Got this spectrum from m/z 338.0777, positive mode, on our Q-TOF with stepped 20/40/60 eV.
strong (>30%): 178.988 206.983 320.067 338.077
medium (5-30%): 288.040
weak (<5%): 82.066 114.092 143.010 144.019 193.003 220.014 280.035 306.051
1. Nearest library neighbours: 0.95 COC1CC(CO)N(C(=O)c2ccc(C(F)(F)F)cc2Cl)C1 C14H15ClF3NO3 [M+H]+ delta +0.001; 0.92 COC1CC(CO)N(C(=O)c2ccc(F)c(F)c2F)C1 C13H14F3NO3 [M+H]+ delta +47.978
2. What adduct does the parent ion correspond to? [M+H]+
3. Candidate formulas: C10H21Cl2NO7 (+2.7 ppm), C14H15ClF3NO3 (+3.5 ppm), C9H15F4N3O4S (-4.5 ppm), C9H22Cl2N3O4P (-6.2 ppm), C21H11N3S (+9.1 ppm); 95 CHNOPSFCl formulas within 10 ppm
4. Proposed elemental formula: C14H15ClF3NO3
5. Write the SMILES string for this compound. COC1CC(CO)N(C(=O)c2cc(Cl)cc(C(F)(F)F)c2)C1
